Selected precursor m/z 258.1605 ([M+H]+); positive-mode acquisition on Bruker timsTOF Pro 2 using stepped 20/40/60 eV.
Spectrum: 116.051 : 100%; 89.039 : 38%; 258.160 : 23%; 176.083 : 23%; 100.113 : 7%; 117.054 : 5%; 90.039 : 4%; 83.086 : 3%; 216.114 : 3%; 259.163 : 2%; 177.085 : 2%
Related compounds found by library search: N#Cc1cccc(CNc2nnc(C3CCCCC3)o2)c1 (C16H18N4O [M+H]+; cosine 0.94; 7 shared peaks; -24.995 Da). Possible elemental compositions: C15H19N3O (+1.6 ppm), C12H20FN3O2 (-2.8 ppm), C13H24NO2P (-4.8 ppm), C10H19F4N3 (+6.7 ppm); 8 CHNOPSFCl formulas within 10 ppm. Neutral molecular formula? C15H19N3O. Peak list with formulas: 176.083 C9H10N3O+, 116.051 C8H6N+, 100.113 C6H14N+, 89.039 C7H5+. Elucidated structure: C=CCC(CC)NC(=O)NCc1cccc(C#N)c1. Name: 1-[(3-cyanophenyl)methyl]-3-(hex-5-en-3-yl)urea.
